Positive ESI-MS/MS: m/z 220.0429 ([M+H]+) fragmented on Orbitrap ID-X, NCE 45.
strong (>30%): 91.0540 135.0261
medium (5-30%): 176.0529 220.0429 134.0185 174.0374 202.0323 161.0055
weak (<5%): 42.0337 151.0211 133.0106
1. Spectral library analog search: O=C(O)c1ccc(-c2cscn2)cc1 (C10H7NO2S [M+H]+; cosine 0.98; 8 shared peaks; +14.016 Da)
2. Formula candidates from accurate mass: C9H3F2N5 (-0.1 ppm), C11H9NO2S (+1.0 ppm), C8H10FNO3S (-4.2 ppm), C6H10ClN5S (+4.9 ppm); 6 CHNOPSFCl formulas within 5 ppm
3. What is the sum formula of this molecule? C11H9NO2S
4. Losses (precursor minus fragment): H2O (water) to 202.0323, CO2 (carbon dioxide) to 176.0529, CH2O2 (formic acid (or H2O + CO)) to 174.0374
5. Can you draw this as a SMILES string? Cc1nc(-c2ccc(C(=O)O)cc2)cs1
